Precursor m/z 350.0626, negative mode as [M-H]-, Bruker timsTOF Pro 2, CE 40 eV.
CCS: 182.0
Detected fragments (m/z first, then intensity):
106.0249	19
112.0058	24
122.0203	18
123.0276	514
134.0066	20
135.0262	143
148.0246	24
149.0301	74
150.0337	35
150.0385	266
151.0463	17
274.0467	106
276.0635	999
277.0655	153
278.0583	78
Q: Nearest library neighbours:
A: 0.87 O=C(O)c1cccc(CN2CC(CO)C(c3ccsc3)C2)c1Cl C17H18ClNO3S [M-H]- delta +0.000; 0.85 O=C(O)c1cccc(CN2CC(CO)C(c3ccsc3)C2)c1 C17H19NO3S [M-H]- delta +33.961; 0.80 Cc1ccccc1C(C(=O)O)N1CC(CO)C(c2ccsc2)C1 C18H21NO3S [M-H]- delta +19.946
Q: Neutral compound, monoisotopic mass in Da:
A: 351.0696
Q: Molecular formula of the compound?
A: C17H18ClNO3S
Q: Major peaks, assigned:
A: 276.0635 C15H15ClNS-, 150.0385 C8H8NS-, 123.0276 C7H7S-
Q: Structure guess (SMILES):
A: O=C(O)c1ccc(Cl)c(CN2CC(CO)C(c3ccsc3)C2)c1
